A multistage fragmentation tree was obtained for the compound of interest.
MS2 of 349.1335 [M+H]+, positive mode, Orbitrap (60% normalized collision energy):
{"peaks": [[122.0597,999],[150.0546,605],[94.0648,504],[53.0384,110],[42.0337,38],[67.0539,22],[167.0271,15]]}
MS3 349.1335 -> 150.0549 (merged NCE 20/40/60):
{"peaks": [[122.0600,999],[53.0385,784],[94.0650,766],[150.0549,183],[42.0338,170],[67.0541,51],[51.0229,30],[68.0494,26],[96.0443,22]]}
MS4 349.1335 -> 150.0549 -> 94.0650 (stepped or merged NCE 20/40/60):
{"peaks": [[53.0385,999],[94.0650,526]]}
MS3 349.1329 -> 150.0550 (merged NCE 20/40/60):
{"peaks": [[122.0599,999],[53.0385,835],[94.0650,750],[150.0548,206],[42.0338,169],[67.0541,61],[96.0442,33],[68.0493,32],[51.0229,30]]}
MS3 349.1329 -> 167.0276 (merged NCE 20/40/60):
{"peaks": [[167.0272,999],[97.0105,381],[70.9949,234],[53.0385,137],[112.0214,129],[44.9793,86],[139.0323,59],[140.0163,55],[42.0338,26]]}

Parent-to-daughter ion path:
C16H21N4O3S+ -(C8H13N3OS)-> C8H8NO2+ -(C2O2)-> C6H8N+
C16H21N4O3S+ -(C9H14N2O2)-> C7H7N2OS+
FORMULA	C16H20N4O3S
SMILES	Cc1nc(C2CC2)oc1C(=O)Nc1nc(CN2CCOCC2)cs1
